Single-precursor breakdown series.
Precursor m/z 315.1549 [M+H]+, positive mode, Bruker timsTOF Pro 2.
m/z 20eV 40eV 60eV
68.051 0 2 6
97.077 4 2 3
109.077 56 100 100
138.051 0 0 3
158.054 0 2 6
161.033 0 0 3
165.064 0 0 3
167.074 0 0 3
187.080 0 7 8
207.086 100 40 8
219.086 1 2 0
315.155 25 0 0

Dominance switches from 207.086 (C7H10F3N4+) to 109.077 (C6H9N2+) across the collision energy range.
FORMULA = C13H17F3N6
SMILES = Cc1nc(CNc2nc(N(C)C)cc(C(F)(F)F)n2)[nH]c1C
